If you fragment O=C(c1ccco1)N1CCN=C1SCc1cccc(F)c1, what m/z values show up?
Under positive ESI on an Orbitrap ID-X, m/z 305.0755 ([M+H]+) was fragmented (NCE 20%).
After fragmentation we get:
strong (>30%): 109.045 203.051 305.076
medium (5-30%): 95.013 129.012 138.055
weak (<5%): 103.033 169.043
